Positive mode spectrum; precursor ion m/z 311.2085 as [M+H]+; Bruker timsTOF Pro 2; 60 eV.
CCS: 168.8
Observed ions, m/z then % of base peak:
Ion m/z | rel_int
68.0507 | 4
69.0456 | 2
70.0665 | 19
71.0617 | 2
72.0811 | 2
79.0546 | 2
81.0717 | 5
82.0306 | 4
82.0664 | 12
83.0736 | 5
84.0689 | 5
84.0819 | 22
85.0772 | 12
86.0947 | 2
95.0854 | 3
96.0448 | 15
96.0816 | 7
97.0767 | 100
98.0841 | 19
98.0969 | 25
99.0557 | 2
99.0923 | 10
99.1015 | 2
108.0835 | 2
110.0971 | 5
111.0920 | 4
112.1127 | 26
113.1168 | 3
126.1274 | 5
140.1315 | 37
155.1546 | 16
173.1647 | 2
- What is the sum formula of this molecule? C15H26N4O3
- What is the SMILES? Cc1cc(CNC(=O)N2CCN(CC(C)(C)O)CC2C)on1
